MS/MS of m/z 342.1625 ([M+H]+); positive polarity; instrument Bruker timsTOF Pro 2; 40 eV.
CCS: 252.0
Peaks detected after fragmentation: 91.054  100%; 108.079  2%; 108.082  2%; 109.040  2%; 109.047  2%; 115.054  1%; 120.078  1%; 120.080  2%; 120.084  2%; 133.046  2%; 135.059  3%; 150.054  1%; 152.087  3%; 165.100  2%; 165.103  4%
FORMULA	C19H20FN3O2
SMILES	O=C(CNC(=O)NC1CC1c1cccc(F)c1)NCc1ccccc1
